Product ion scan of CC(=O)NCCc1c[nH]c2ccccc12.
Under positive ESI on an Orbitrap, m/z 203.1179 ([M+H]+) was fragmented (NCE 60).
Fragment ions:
+++ (30-100%): [115.054 117.070 143.073 144.081]
++ (5-30%): [91.054 103.054 117.058 127.054 128.050 145.065 155.061]
+ (0-5%): [142.065]
